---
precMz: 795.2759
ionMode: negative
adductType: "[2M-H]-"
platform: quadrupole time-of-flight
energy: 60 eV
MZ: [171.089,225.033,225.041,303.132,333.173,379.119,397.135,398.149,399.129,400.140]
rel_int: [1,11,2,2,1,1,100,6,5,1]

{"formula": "C20H22N4O3S", "smiles": "c1cccc(-n2nc(C)c(C(=O)Nc3ccc(C)c(S(=O)(=O)NC)c3)c2C)c1"}
